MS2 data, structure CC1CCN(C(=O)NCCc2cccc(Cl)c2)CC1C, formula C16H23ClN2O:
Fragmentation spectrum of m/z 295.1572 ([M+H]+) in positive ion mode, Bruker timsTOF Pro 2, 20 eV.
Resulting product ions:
intense (30-100%) | 114.128 [C7H16N+]; 140.108 [C8H14NO+]; 295.158 [C16H24ClN2O+]
moderate (5-30%) | 97.101 [C7H13+]
faint (0-5%) | 98.097 [C6H12N+]; 112.112 [C7H14N+]
